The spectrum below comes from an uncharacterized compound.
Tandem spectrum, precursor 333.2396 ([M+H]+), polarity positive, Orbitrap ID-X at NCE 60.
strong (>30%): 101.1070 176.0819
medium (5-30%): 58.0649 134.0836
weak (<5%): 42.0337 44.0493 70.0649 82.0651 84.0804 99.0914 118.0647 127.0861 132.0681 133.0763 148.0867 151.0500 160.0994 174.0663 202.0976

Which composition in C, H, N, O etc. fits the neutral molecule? C17H28N6O. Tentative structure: CN1CCN(C(=O)NCc2ccnc(N3CCN(C)CC3)c2)CC1.
